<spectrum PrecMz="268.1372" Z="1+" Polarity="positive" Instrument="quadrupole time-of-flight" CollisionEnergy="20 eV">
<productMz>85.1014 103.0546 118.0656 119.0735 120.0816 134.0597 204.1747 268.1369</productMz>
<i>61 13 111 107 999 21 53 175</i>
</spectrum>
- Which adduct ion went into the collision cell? [M+H-NH3]+
- Mass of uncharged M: 284.1558
- Formula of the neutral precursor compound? C14H24N2O2S
- Main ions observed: 120.0816 C8H10N+; 119.0735 C8H9N+; 118.0656 C8H8N+
- Name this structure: N-(2-amino-2-phenylethyl)-3,3-dimethylbutane-1-sulfonamide
- Inferred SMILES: CC(C)(C)CCS(=O)(=O)NCC(N)c1ccccc1
